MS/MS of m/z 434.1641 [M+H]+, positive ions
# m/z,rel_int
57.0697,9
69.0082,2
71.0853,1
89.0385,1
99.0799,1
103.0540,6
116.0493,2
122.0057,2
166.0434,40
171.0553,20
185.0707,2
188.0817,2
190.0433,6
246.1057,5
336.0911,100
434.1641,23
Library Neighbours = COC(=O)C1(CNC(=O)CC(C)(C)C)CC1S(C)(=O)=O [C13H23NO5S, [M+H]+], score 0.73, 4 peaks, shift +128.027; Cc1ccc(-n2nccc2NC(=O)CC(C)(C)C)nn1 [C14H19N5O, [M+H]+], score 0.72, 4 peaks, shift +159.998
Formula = C23H23N5O2S
Fragments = 336.0911 C17H14N5OS+, 190.0433 C9H8N3S+, 171.0553 C10H7N2O+, 166.0434 C7H8N3S+, 57.0697 C4H9+
Rdbe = 15
Groups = amide, benzene ring, thiophene, pyrazole, pyrimidine
Smiles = c1(-n2nc(-c3cccs3)cc2NC(=O)CC(C)(C)C)nc(=O)cc(-c2ccccc2)[nH]1
Instrument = Orbitrap ID-X, MSn scans merged into one pseudo-MS2
Collision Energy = merged NCE 20/30/40/60
